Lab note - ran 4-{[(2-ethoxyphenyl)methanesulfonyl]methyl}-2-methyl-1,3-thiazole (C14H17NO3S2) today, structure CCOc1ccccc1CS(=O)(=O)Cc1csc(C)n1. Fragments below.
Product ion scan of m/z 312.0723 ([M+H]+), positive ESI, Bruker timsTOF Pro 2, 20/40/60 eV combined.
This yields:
# mz	norm. int.	annotation
135.081	100	C9H11O+
117.071	3	C9H9+
115.055	2	C9H7+
107.086	9	C8H11+
107.050	15	C7H7O+
105.070	2	C8H9+
91.055	67	C7H7+
79.054	6	C6H7+
77.039	9	C6H5+
65.039	3	C5H5+
Ion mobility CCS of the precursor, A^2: 165.2
